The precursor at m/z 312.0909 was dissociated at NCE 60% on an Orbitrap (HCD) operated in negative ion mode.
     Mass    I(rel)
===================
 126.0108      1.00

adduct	[M-H]-
candidate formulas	C17H16ClN3O (0.0 ppm), C15H12FN5O2 (+2.2 ppm), C7H16F5N5OS (-4.5 ppm); 22 CHNOPSFCl formulas within 5 ppm
formula	C17H16ClN3O
name	1-benzyl-3-(4-chlorophenyl)-1-(2-cyanoethyl)urea
smiles	c1cccc(CN(CCC#N)C(=O)Nc2ccc(Cl)cc2)c1
